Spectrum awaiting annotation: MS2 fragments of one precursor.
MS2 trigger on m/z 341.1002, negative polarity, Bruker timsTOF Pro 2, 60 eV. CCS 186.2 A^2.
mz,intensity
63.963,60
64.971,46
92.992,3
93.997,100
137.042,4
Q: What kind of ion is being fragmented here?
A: [M-H]-
Q: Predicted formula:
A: C15H22N2O3S2
Q: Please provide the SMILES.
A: CNS(=O)(=O)C1CCN(C(=O)c2csc3c2CCCC3)CC1
Q: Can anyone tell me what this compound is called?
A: N-methyl-1-(4,5,6,7-tetrahydro-1-benzothiophene-3-carbonyl)piperidine-4-sulfonamide
